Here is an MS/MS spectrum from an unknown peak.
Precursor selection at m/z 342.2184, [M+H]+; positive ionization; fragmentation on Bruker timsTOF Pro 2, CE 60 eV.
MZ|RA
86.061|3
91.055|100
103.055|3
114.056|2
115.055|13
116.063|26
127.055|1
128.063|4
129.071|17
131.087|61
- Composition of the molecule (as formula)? C20H27N3O2
- Enter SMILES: CN(C(=O)CCc1nc(C(C)(C)C)no1)C1CCc2ccccc2C1
- Title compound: 3-(3-tert-butyl-1,2,4-oxadiazol-5-yl)-N-methyl-N-(1,2,3,4-tetrahydronaphthalen-2-yl)propanamide
